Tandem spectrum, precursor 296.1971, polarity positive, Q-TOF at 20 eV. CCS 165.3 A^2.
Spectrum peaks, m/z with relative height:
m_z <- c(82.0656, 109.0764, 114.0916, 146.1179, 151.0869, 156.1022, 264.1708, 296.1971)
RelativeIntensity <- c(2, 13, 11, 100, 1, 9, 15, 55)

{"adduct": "[M+H]+", "neutral_mass": "295.1896", "precursor_ion": "C15H26N3O3+", "fragments": "264.1708 C14H22N3O2+, 156.1022 C8H14NO2+, 146.1179 C7H16NO2+, 114.0916 C6H12NO+, 109.0764 C6H9N2+", "neutral_losses": "CH4O (methanol) to 264.1708", "formula": "C15H25N3O3", "rdbe": "5", "groups": "amide; methoxy; pyrrolidine; pyrazole", "name": "3-(3,5-dimethyl-1H-pyrazol-4-yl)-1-[(2S,4R)-4-methoxy-2-(methoxymethyl)pyrrolidin-1-yl]propan-1-one", "smiles": "COCC1CC(OC)CN1C(=O)CCc1c(C)n[nH]c1C"}
